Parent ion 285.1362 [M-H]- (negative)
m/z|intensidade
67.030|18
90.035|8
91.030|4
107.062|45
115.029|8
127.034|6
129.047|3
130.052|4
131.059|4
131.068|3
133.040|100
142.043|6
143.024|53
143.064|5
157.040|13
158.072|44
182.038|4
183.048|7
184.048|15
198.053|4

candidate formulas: C15H18N4O2 (+1.7 ppm), C14H23ClN2O2 (-4.6 ppm), C10H24FN2O4P (-8.0 ppm); 22 CHNOPSFCl formulas within 10 ppm
formula: C15H18N4O2
fragments: 158.072 C9H8N3-; 157.040 C9H5N2O-; 67.030 C3H3N2-
smiles: CC(C)N(C)C(=O)C(=O)Nc1cccc(-n2ccnc2)c1
instrument: Bruker timsTOF Pro 2
collision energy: 60 eV
ccs: 174.8
